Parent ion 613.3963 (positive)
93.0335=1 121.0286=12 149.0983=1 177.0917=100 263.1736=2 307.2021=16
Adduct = [2M+H]+
Formula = C17H26N2O3
Fragments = 307.2021 C17H27N2O3+, 177.0917 C11H13O2+, 121.0286 C7H5O2+
Rdbe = 6
Smiles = CC(C)COc1cccc(C(=O)N2CC(O)C(N(C)C)C2)c1
Instrument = Bruker timsTOF Pro 2
Collision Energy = 60 eV
Ccs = 247.7
